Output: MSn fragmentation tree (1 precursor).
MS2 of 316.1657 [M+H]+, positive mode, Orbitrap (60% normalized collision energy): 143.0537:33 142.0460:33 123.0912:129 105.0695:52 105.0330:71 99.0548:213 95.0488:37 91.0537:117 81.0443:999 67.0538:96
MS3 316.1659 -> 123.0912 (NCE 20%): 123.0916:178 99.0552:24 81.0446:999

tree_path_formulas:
C17H22N3O3+ -(C10H11NO3)-> C7H11N2+
1. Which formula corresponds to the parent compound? C17H21N3O3
2. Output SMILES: CC(C)n1ccc(CN2CCOc3ccccc3C2C(=O)O)n1
3. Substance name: 4-{[1-(propan-2-yl)-1H-pyrazol-3-yl]methyl}-2,3,4,5-tetrahydro-1,4-benzoxazepine-5-carboxylic acid
